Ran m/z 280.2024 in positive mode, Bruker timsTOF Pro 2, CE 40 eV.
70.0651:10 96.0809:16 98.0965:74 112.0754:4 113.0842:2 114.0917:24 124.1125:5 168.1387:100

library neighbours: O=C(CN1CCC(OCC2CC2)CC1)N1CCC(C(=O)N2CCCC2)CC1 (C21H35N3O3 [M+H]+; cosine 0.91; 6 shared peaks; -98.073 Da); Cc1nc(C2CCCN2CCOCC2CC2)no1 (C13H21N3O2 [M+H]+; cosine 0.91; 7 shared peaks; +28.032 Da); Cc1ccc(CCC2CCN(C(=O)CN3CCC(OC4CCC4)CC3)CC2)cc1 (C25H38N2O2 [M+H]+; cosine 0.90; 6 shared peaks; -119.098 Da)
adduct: [M+H]+
neutral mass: 279.1947
candidate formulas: C15H25N3O2 (+1.6 ppm), C12H26FN3O3 (-2.5 ppm), C10H26ClN7 (+4.7 ppm), C8H22FN9O (+7.1 ppm); 7 CHNOPSFCl formulas within 10 ppm
formula: C15H25N3O2
diagnostic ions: 70.0651 = pyrrolinium (proline/pyrrolidine immonium)
rdbe: 5
groups: tertiary amine, pyrrolidine
smiles: CC(C)c1nc(C2CCCN2CCOCC2CC2)no1
